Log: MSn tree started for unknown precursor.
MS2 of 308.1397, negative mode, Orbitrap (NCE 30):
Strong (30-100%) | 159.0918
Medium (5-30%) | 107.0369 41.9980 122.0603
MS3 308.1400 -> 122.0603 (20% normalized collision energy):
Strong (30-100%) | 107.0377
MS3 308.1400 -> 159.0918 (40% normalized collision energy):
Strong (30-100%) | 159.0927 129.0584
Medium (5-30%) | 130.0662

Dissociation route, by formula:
C18H18N3O2- -(C11H10N2O)-> C7H8NO-
C18H18N3O2- -(C8H7NO2)-> C10H11N2-
adduct: [M-H]-
formula: C18H19N3O2
class: Benzene and substituted derivatives
smiles: COc1ccccc1NC(=O)NCCc1c[nH]c2ccccc12
